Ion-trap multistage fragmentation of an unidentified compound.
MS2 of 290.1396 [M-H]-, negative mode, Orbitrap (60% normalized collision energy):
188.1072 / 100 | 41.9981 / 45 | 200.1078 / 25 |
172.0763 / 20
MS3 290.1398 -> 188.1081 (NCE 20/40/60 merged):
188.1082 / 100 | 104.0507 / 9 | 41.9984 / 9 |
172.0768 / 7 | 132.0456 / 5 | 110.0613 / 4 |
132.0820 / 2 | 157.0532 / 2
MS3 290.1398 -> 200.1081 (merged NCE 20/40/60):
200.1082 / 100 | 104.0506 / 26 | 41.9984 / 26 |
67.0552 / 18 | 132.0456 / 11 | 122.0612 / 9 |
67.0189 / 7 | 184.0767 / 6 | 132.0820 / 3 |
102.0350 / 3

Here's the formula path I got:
C16H20NO4- -(C4H6O3)-> C12H14NO-
C16H20NO4- -(C3H6O3)-> C13H14NO-
1. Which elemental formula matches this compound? C16H21NO4
2. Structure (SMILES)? O=C(O)CCN(Cc1ccccc1)C(=O)C1CCOCC1
